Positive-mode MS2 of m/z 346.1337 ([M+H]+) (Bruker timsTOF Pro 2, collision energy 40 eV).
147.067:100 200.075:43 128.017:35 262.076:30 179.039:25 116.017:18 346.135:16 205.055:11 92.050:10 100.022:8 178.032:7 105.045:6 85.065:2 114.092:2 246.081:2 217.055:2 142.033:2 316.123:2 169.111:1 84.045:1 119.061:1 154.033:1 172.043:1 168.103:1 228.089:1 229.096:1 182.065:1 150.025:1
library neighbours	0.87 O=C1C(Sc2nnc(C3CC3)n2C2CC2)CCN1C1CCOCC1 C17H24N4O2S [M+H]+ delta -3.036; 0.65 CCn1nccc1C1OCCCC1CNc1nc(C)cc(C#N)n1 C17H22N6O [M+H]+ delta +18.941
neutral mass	345.1259
formula	C16H19N5O2S
precursor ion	C16H20N5O2S+
smiles	O=C1C(Sc2n[nH]c(-c3ccccn3)n2)CCN1C1CCOCC1
